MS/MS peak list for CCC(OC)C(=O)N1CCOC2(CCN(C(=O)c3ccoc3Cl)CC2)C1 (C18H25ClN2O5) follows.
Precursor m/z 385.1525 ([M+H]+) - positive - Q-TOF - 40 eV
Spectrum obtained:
0-5%: 86.9642	196.0531
5-30%: 73.0658	140.1075	224.0478	285.1007
30-100%: 128.9744
Collision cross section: 184.2
